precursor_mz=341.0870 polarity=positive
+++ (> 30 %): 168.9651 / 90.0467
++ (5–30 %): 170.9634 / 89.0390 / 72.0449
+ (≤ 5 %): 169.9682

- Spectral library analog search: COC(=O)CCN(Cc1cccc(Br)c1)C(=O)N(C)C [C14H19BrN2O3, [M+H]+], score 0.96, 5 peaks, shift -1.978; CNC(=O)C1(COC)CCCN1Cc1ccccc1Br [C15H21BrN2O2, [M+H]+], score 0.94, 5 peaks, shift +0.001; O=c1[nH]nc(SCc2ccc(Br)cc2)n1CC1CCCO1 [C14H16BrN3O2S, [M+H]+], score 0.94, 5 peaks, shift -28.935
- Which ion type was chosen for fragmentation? [M+H]+
- Anyone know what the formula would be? C15H21BrN2O2
- Can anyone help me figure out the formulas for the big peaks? 168.9651 C7H6Br+, 90.0467 C7H6+, 89.0390 C7H5+, 72.0449 C3H6NO+
- How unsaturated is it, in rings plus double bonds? 6
- Structure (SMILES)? CN(C)C(=O)N(Cc1cccc(Br)c1)C1CCOCC1
- Which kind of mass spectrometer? Bruker timsTOF Pro 2
- Collision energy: 60 eV
- CCS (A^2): 167.8
